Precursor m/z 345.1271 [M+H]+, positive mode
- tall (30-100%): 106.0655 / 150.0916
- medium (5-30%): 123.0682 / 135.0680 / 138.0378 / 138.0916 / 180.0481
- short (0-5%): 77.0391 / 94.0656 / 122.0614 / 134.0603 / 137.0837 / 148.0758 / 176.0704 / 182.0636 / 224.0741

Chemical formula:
C18H20N2O3S
Name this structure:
N-(2-methoxy-5-methylphenyl)-2-{[(phenylcarbamoyl)methyl]sulfanyl}acetamide
SMILES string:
c1cccc(NC(=O)CSCC(=O)Nc2cc(C)ccc2OC)c1
MS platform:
Bruker timsTOF Pro 2
Energy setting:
40 eV
CCS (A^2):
188.6
